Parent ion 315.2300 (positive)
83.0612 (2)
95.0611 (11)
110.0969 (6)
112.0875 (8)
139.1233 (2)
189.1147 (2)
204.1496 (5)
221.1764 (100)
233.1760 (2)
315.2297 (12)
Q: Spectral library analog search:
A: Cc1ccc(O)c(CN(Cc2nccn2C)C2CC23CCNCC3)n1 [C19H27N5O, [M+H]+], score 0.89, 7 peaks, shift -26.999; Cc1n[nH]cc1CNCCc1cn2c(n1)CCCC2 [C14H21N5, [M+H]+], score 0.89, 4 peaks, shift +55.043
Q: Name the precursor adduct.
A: [M+H]+
Q: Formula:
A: C17H26N6
Q: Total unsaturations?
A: 8
Q: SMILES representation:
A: Cc1n[nH]cc1CN(Cc1nccn1C)C1CC12CCNCC2
Q: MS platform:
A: Bruker timsTOF Pro 2
Q: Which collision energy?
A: 20 eV
Q: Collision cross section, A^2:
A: 172.9
